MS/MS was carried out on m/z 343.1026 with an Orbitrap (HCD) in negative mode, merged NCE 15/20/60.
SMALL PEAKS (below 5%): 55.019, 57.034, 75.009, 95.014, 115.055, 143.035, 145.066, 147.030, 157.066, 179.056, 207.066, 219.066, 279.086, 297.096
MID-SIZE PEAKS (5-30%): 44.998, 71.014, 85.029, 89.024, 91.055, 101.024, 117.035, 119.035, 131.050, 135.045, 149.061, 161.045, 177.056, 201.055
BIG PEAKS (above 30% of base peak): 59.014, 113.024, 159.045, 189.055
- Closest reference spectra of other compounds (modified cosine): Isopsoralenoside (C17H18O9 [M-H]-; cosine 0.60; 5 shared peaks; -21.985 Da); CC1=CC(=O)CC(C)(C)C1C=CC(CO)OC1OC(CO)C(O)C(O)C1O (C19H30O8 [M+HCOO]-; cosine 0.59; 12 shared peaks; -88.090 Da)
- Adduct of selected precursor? [M+HCOO]-
- What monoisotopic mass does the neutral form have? 298.1053
- Which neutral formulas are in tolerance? C13H13F3N4O (+0.8 ppm), C11H10N10O (+1.7 ppm), C12H20F2O4S (-2.1 ppm), C14H18O7 (-2.9 ppm), C10H20ClFN4OS (+4.6 ppm); 19 CHNOPSFCl formulas within 5 ppm
- Determine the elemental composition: C14H18O7
- Key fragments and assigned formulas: 189.055 C11H9O3-, 159.045 C10H7O2-, 59.014 C2H3O2-
- Inferred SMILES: O=C(Cc1ccccc1)OC1C(O)OC(CO)C(O)C1O
